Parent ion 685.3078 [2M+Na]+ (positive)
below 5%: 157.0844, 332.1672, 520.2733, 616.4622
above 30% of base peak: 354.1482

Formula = C19H22FNO3
Smiles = Cc1ccc(C)c(OCCC(=O)NCCOc2ccccc2F)c1
Instrument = Bruker timsTOF Pro 2
Collision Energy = 20/40/60 eV combined
Ccs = 247.3
